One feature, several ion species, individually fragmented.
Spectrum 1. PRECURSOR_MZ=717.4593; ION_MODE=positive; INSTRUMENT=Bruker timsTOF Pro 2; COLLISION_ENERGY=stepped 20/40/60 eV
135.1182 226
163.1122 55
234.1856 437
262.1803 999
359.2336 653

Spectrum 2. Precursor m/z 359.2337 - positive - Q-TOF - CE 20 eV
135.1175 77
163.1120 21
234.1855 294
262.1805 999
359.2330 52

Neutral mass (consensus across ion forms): 358.2260 from 717.4593 as [2M+H]+; 358.2264 from 359.2337 as [M+H]+
Formula	C21H30N2O3
Fragments	from the [2M+H]+ precursor, 359.2336 C21H31N2O3+, 262.1803 C16H24NO2+, 234.1856 C15H24NO+, 163.1122 C11H15O+, 135.1182 C10H15+
Smiles	CC(C)C(NC(=O)C12CC3CC(CC(C3)C1)C2)C(=O)NCc1ccoc1
